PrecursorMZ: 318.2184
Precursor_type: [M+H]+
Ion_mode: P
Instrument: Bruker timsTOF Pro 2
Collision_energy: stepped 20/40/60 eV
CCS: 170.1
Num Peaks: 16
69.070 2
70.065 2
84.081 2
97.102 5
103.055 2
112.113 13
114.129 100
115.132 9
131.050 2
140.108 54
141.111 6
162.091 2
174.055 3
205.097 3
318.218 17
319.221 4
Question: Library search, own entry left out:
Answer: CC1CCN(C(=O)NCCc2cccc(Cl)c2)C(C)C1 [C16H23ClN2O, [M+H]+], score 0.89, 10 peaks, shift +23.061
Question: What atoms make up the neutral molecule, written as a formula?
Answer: C18H27N3O2
Question: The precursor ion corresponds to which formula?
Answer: C18H28N3O2+
Question: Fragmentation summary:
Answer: 140.108 C8H14NO+; 114.129 C7H16N+; 112.113 C7H14N+
Question: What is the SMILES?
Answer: CNC(=O)c1cccc(CCNC(=O)N2CCC(C)CC2C)c1
Question: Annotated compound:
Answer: 2,4-dimethyl-N-{2-[3-(methylcarbamoyl)phenyl]ethyl}piperidine-1-carboxamide
